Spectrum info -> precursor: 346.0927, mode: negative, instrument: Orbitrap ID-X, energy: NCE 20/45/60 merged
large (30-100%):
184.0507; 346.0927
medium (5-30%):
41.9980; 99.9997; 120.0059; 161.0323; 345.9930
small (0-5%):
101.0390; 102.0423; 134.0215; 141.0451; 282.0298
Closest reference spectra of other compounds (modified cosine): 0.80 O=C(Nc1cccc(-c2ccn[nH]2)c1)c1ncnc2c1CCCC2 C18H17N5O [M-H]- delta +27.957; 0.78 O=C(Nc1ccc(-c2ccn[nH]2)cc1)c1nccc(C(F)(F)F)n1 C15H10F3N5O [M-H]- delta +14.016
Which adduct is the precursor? [M-H]-
Molecular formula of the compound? C16H12F3N5O
Formula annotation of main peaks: 41.9980 CNO-
Which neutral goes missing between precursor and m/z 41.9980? C15H11F3N4
SMILES: Cc1nc(C(=O)Nc2cccc(-c3ccn[nH]3)c2)cc(C(F)(F)F)n1
